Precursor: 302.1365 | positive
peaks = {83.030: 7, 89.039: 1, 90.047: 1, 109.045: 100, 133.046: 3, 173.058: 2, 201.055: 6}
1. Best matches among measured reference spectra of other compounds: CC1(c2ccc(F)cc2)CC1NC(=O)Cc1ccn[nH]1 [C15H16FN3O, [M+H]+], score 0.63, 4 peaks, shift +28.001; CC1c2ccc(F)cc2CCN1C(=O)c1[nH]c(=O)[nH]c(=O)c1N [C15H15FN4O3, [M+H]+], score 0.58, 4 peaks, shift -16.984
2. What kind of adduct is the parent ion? [M+H]+
3. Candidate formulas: C15H18F3NO2 (+0.9 ppm), C9H20FN3O7 (+2.3 ppm), C18H17F2NO (+4.7 ppm), C9H21ClFN5O3 (-8.2 ppm); 33 CHNOPSFCl formulas within 10 ppm
4. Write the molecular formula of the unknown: C15H18F3NO2
5. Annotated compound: {1-[4-(3,3,3-trifluoropropyl)benzoyl]pyrrolidin-3-yl}methanol
6. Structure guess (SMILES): O=C(c1ccc(CCC(F)(F)F)cc1)N1CCC(CO)C1
7. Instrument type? Bruker timsTOF Pro 2
8. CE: 60 eV
9. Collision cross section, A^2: 169.6
